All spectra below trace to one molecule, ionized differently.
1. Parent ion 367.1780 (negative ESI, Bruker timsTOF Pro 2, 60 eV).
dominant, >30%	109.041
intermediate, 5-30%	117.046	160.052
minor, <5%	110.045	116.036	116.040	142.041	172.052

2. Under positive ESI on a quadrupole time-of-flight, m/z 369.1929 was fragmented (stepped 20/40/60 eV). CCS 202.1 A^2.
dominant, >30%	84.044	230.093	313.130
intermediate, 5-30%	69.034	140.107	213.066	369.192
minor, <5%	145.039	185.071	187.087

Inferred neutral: 368.1853 from 367.1780 as [M-H]-, 368.1856 from 369.1929 as [M+H]+
{"formula": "C20H24N4O3", "fragments": "from the [M+H]+ precursor, 313.130 C16H17N4O3+; 230.093 C12H12N3O2+; 213.066 C12H9N2O2+; 84.044 C4H6NO+; 69.034 C4H5O+", "smiles": "CC(C)(C)N1CC(NC(=O)c2cccc(-c3noc(C4CC4)n3)c2)CC1=O"}
